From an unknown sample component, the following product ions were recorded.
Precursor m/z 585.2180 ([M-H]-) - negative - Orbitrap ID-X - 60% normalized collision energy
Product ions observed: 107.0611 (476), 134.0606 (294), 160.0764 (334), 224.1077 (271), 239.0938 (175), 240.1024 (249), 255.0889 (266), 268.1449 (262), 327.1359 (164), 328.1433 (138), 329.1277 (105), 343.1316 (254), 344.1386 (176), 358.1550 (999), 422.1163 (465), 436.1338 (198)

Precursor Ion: C32H33N4O5S-
Formula: C32H34N4O5S
Smiles: COc1ccc(-c2cccc(C(=O)N(C)C)c2)cc1S(=O)(=O)Nc1cccc(NCCNC(=O)c2cccc(C)c2)c1
Name: Orexin 2 Receptor Agonist
